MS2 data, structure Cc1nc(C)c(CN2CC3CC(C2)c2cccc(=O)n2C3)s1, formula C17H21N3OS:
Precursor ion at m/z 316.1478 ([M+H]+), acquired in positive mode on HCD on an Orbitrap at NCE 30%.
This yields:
126.0368 87 <C6H8NS+>; 148.0754 2 <C9H10NO+>; 167.0636 5 <C8H11N2S+>; 184.0902 3; 191.1178 100 <C11H15N2O+>; 316.1484 8 <C17H22N3OS+>
